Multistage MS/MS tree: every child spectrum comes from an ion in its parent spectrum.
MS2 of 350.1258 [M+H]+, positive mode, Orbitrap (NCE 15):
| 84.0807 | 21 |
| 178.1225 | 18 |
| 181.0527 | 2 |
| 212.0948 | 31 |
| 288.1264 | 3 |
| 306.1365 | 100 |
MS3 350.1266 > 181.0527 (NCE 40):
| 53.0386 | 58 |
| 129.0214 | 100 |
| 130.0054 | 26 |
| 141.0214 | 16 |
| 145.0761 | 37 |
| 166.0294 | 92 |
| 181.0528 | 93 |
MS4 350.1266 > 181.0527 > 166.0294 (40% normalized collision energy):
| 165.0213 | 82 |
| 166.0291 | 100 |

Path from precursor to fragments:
C17H21ClN3O3+ -(C8H11NO3)-> C9H10ClN2+ -(CH3)-> C8H7ClN2+
Question: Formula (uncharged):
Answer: C17H20ClN3O3
Question: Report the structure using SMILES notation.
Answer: O=C(O)C1(C(=O)N2CCC(Nc3ncccc3Cl)CC2)CC=CC1
